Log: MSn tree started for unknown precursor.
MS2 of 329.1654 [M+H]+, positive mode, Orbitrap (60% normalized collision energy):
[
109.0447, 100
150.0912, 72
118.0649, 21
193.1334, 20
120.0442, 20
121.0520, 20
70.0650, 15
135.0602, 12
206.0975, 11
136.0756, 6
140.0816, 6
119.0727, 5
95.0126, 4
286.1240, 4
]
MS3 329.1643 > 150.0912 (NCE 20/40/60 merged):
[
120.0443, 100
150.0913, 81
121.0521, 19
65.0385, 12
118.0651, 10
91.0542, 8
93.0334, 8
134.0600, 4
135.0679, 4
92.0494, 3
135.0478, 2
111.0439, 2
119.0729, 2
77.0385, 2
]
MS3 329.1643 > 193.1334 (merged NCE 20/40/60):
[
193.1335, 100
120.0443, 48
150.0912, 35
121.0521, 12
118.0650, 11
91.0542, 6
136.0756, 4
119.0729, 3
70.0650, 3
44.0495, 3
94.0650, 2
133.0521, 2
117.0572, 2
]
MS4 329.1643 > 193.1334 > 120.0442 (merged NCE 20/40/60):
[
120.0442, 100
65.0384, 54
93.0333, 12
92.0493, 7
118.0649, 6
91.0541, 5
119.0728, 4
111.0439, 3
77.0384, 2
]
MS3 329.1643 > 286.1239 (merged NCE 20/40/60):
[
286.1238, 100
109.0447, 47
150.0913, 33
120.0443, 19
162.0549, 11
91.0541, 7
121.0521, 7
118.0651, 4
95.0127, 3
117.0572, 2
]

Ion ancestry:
C19H22FN2O2+ -(C10H10FNO)-> C9H12NO+
C19H22FN2O2+ -(C8H5FO)-> C11H17N2O+ -(C4H11N)-> C7H6NO+
C19H22FN2O2+ -(C2H5N)-> C17H17FNO2+
Chemical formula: C19H21FN2O2. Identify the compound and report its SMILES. COc1ccccc1N1CCN(C(=O)Cc2cccc(F)c2)CC1.
